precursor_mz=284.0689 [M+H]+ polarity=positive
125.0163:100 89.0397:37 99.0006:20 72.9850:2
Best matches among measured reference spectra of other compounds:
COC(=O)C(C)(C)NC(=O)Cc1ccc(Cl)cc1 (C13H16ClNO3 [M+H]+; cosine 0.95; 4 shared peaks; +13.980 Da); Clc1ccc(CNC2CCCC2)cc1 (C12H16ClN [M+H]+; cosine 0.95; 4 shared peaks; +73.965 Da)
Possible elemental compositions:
C13H14ClNO4 (+1.7 ppm), C10H16F2NO2PS (+3.1 ppm), C11H11ClFN5O (-7.0 ppm), C12H11F2N3OS (+9.0 ppm); 37 CHNOPSFCl formulas within 10 ppm
Molecular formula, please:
C13H14ClNO4
Which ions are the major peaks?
125.0163 C7H6Cl+, 89.0397 C7H5+
Any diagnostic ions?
125.0163 = chlorobenzyl
Detected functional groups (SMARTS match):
carboxylic acid, amide, benzene ring, aryl chloride
Can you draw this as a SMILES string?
C1CC1(NC(=O)COCc1ccccc1Cl)C(=O)O
Library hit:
1-{2-[(2-chlorophenyl)methoxy]acetamido}cyclopropane-1-carboxylic acid
Instrument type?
Bruker timsTOF Pro 2
Which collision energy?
60 eV
Collision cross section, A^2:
232.6
